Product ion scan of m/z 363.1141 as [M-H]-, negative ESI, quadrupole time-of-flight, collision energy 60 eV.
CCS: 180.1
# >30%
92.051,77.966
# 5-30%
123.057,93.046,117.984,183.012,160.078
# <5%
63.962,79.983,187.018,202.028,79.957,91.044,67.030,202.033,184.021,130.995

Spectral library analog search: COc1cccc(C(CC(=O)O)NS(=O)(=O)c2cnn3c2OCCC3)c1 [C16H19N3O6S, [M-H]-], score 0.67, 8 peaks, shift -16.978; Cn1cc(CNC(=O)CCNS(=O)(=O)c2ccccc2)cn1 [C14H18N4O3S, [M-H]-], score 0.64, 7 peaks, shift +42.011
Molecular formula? C16H20N4O4S
Note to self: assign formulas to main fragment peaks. 123.057 C6H7N2O-, 92.051 C6H6N-, 77.966 NO2S-
To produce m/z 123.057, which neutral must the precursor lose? C10H12N2O3S
SMILES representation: CC(C)(NS(=O)(=O)c1cnn2c1OCCC2)C(=O)Nc1ccccc1
